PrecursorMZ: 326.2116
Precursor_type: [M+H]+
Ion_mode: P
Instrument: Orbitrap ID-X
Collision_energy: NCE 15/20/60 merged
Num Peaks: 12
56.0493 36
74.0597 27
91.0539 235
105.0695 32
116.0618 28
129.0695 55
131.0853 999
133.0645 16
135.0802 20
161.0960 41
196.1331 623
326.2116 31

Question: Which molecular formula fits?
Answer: C21H27NO2
Question: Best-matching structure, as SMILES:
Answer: CCc1ccccc1OCC(O)CNC1CCCc2ccccc21
